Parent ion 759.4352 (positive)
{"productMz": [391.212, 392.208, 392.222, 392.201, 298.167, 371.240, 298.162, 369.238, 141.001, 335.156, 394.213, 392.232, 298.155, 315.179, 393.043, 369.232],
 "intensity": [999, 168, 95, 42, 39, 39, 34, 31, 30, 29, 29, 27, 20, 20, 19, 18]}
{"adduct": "[2M+Na]+", "formula": "C21H28N4O2", "smiles": "CCC(C)n1ncc(C(=O)Nc2cc(C(=O)NCC3CC3)ccc2C)c1C", "instrument": "Bruker timsTOF Pro 2", "collision_energy": "60 eV", "ccs": "287.8"}
